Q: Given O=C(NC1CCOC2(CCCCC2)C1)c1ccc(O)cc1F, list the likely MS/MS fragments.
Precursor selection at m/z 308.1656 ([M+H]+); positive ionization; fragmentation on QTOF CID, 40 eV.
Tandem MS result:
74.061 | 22 "C3H8NO+"; 79.055 | 78; 81.070 | 50 "C6H9+"; 91.055 | 34; 93.071 | 98; 107.087 | 137; 113.040 | 38 "C6H6FO+"; 135.117 | 141; 139.019 | 1000 "C7H4FO2+"; 156.046 | 229 "C7H7FNO2+"
Ion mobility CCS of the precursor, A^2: 171.5
